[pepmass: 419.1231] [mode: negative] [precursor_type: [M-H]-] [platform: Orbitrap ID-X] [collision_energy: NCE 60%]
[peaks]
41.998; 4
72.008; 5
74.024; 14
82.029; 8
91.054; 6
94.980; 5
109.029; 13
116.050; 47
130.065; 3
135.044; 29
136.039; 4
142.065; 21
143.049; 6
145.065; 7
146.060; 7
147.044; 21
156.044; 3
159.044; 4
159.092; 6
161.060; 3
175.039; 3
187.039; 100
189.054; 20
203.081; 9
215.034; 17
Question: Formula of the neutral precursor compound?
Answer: C23H20N2O6
Question: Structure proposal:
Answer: Cc1c(CC(=O)NC(Cc2c[nH]c3ccccc23)C(=O)O)c(=O)oc2cc(O)ccc12
Question: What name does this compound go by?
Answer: EiM07-20340
